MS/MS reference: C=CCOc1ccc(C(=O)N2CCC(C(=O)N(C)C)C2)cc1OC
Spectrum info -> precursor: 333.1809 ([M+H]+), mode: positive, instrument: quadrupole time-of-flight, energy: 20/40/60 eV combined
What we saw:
strong (>30%): 191.0718 [C11H11O3+]
medium (5-30%): 103.0552 [C8H7+] 121.0294 [C7H5O2+] 122.0371 [C7H6O2+] 151.0403 [C8H7O3+] 333.1815 [C18H25N2O4+]
weak (<5%): 91.0549 [C7H7+] 131.0504 [C9H7O+] 135.0814 [C9H11O+] 149.0244 [C8H5O3+] 163.0764 [C10H11O2+]
CCS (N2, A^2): 183.6
